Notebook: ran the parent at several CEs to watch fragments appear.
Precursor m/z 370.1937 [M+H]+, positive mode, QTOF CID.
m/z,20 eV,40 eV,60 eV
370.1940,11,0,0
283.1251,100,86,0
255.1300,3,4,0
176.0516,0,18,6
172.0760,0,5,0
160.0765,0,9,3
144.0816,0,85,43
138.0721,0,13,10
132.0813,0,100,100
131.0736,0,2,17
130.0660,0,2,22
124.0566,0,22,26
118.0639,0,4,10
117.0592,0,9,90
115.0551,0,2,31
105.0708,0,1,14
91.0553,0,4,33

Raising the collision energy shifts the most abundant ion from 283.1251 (C17H16FN2O+) to 132.0813 (C9H10N+).
Q: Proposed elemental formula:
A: C21H24FN3O2
Q: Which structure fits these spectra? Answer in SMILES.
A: O=C1C(Nc2ccccc2CN2CCOCC2)CCN1c1ccccc1F
Q: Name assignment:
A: 1-(2-fluorophenyl)-3-({2-[(morpholin-4-yl)methyl]phenyl}amino)pyrrolidin-2-one
